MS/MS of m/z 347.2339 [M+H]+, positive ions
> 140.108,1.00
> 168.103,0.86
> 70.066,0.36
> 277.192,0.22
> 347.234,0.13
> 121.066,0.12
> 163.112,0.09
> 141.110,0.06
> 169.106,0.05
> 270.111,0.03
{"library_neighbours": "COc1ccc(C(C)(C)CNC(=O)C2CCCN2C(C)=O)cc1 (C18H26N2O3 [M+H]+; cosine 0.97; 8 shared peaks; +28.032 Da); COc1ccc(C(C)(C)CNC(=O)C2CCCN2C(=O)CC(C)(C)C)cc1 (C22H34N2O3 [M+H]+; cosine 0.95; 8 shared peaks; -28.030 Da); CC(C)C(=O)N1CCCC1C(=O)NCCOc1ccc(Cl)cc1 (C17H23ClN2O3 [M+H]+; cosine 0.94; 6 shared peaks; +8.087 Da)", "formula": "C20H30N2O3", "precursor_ion": "C20H31N2O3+", "fragments": "277.192 C16H25N2O2+; 168.103 C9H14NO2+; 163.112 C11H15O+; 140.108 C8H14NO+; 121.066 C8H9O+; 70.066 C4H8N+", "groups": "amide; methoxy; benzene ring; pyrrolidine", "smiles": "CCCC(=O)N1CCCC1C(=O)NCC(C)(C)c1ccc(OC)cc1", "instrument": "Bruker timsTOF Pro 2", "collision_energy": "stepped 20/40/60 eV"}
